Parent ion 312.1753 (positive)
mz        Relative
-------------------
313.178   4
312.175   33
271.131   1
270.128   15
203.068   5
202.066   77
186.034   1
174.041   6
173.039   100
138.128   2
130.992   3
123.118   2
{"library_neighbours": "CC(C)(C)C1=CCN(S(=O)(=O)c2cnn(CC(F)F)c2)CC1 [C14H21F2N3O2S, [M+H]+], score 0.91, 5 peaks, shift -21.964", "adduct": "[M+H]+", "neutral_mass": "311.1667", "formula": "C15H25N3O2S", "precursor_ion": "C15H26N3O2S+", "fragments": "270.128 C12H20N3O2S+, 130.992 C3H3N2O2S+", "groups": "sulfonamide; pyrazole", "smiles": "C1CN(S(=O)(=O)c2cnn(C(C)C)c2)CC=C1C(C)(C)C", "instrument": "Bruker timsTOF Pro 2", "collision_energy": "20 eV"}
